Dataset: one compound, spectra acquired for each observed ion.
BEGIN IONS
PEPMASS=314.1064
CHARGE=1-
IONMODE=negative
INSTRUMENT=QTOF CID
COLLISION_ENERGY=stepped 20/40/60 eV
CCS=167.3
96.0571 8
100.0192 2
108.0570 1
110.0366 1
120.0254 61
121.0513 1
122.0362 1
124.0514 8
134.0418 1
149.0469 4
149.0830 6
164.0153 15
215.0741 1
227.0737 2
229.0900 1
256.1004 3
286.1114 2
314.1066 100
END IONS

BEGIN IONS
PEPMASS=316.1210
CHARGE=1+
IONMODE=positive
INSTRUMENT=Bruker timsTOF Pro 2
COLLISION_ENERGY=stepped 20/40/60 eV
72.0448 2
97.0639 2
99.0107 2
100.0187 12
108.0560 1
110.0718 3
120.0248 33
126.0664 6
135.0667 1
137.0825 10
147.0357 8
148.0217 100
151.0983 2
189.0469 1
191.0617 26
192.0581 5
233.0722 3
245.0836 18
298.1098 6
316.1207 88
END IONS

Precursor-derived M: 315.1137 from 314.1064 as [M-H]-; 315.1137 from 316.1210 as [M+H]+.
Chemical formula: C15H14FN5O2. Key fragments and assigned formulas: from the [M-H]- precursor, 149.0830 C7H9N4-; 149.0469 C6H5N4O-; 124.0514 C5H6N3O-; 120.0254 C7H3FN-; 96.0571 C4H6N3-. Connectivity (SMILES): Cc1n[nH]c(C2CN(C(=O)c3cccc(F)c3C#N)CCO2)n1. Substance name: 2-fluoro-6-[2-(3-methyl-1H-1,2,4-triazol-5-yl)morpholine-4-carbonyl]benzonitrile.
